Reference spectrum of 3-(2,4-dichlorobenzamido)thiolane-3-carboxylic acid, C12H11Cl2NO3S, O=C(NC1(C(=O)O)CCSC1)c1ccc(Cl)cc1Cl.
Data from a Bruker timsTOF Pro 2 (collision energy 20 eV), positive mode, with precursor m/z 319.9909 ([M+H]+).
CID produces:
strong (>30%): 172.9560 [C7H3Cl2O+]
medium (5-30%): 273.9865 [C11H10Cl2NOS+] 102.0373 [C4H8NS+]
weak (<5%): 319.9957
Collision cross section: 162.8
